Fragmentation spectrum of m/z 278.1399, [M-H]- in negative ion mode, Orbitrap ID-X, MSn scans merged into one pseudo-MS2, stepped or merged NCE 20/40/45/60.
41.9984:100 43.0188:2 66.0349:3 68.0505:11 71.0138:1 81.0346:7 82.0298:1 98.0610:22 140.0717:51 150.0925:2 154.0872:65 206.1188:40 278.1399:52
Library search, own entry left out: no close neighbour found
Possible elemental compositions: C15H21NO4 (+0.4 ppm), C8H21N7O2S (-2.0 ppm), C12H22FNO5 (-3.7 ppm), C8H18F5N5 (-3.8 ppm); 8 CHNOPSFCl formulas within 5 ppm
Which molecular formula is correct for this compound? C15H21NO4
Which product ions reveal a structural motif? 41.9984 = cyanate
Propose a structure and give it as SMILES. O=C(NC1CC=CCC1C(=O)O)C1CCC2CC1CO2
